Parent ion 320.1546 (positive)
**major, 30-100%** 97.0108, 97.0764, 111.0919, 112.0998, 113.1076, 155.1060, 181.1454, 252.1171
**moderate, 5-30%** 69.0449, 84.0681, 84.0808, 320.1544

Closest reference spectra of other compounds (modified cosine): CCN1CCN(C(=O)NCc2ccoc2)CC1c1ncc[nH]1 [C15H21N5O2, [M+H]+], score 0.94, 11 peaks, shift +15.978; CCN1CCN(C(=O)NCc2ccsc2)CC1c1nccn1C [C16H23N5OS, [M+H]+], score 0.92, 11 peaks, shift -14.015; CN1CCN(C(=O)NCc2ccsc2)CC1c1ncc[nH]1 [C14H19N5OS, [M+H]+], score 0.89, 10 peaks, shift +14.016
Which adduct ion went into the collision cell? [M+H]+
Molecule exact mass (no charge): 319.1467
Possible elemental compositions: C12H22FN5O2S (-1.6 ppm), C15H21N5OS (+2.0 ppm), C12H19F6N3 (-3.1 ppm), C13H26N3O2PS (-3.2 ppm); 31 CHNOPSFCl formulas within 10 ppm
Assigned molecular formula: C15H21N5OS
SMILES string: c1(CNC(=O)N2CCN(CC)C(c3ncc[nH]3)C2)ccsc1
MS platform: Bruker timsTOF Pro 2
Which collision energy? 20/40/60 eV combined
Collision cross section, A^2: 172.1
